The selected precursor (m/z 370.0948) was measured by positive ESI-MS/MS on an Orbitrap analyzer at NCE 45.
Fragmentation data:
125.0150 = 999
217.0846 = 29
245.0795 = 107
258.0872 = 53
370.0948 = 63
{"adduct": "[M+H]+", "diagnostic_ions": "125.0150 = chlorobenzyl", "formula": "C19H16ClN3O3", "smiles": "O=c1c(NCc2ccccc2Cl)nccn1-c1ccc2c(c1)OCCO2", "name": "3-{[(2-chlorophenyl)methyl]amino}-1-(2,3-dihydro-1,4-benzodioxin-6-yl)-1,2-dihydropyrazin-2-one"}
